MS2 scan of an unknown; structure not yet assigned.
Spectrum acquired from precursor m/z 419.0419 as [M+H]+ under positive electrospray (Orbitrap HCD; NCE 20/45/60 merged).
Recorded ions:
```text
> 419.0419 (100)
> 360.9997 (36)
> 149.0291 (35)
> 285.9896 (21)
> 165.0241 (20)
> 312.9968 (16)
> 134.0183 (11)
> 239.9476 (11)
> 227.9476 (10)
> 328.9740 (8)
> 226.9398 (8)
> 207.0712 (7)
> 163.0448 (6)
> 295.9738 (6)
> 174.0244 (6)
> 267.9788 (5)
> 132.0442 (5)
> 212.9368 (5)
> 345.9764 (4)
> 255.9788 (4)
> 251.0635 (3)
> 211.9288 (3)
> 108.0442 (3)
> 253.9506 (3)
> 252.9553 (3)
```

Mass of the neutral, [M+H]+ basis: 419.0419 - 1.0073 = 418.0346 Da
The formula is C19H19BrN2O2S (-1.0 ppm, RDBE 11).
Interpretation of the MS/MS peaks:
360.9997 C16H14BrN2OS+, loss of C3H6O
345.9764 C15H11BrN2OS+, loss of C4H9O
328.9740 C15H10BrN2S+, loss of C4H10O2
295.9738 C12H11BrNOS+, loss of C7H9NO
253.9506 C9H7BrN2S+, loss of C10H13O2
251.0635 C15H11N2S+, loss of C4H9BrO2
174.0244 C9H6N2S+, loss of C10H14BrO2
Suggested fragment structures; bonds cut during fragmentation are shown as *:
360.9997 *n1c(-c2ccc(Br)cc2)csc1=Nc1ccccc1OC
345.9764 *Oc1ccccc1N=c1scc(-c2ccc(Br)cc2)n1*
328.9740 *c1ccccc1N=c1scc(-c2ccc(Br)cc2)n1*
253.9506 *N=c1scc(-c2ccc(Br)cc2)n1*
The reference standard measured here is 3-(4-(4-bromophenyl)-2-[(2-methoxyphenyl)imino]-1,3-thiazol-3(2H)-yl)-1-propanol, C19H19BrN2O2S, COc1ccccc1N=c1scc(-c2ccc(Br)cc2)n1CCCO.
